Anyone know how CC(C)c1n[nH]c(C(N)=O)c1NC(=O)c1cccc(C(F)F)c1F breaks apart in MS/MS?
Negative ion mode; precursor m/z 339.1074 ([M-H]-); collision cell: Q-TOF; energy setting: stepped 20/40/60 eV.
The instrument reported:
strong (>30%): 150.068 [C7H8N3O-] 193.073 [C8H9N4O2-] 339.108 [C15H14F3N4O2-]
medium (5-30%): 125.021 [C7H3F2-] 145.027 [C7H4F3-] 149.083 [C7H9N4-] 187.032 276.096 [C14H12F2N3O-] 296.102 [C14H13F3N3O-] 299.095 [C15H12FN4O2-] 319.102 [C15H13F2N4O2-] 321.097 [C15H12F3N4O-]
weak (<5%): 105.014 [C7H2F-] 167.025 175.063 [C8H7N4O-] 193.028 207.037 233.041
CCS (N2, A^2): 175.5
